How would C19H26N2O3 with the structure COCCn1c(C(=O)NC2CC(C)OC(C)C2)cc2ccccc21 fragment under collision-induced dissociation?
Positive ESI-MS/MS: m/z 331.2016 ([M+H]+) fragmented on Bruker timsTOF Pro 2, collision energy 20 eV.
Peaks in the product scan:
>30%: [176.108 202.087]
5-30%: [170.061 299.176 331.202]
<5%: [144.082 174.092 187.087 219.114]
